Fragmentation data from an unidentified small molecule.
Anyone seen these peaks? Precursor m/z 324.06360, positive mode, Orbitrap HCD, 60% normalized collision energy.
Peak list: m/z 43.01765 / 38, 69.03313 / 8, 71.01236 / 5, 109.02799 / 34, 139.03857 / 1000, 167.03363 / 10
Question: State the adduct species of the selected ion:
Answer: [M+H]+
Question: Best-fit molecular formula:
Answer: C15H14ClNO5
Question: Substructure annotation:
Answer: amide, methoxy, benzene ring, aryl chloride
Question: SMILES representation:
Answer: COc1ccc(Cl)cc1NC(=O)COc1c(C)occc1=O
